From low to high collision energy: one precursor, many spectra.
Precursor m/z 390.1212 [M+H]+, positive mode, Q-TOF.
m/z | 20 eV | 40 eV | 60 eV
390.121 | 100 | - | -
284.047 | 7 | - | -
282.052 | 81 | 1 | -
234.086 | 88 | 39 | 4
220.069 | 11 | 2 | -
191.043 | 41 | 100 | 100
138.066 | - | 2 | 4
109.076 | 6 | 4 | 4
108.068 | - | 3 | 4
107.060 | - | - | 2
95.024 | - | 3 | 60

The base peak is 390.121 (C15H19F3N5O2S+) when the collision energy is low and 191.043 (C7H6F3N2O+) when it is high.
FRAGMENTS	282.052 C9H11F3N3O2S+, 234.086 C9H11F3N3O+, 220.069 C8H9F3N3O+, 191.043 C7H6F3N2O+, 95.024 C4H3N2O+
FORMULA	C15H18F3N5O2S
SMILES	Cn1cc(C2CS(=O)CCN2C(=O)c2cnn(CCC(F)(F)F)c2)cn1
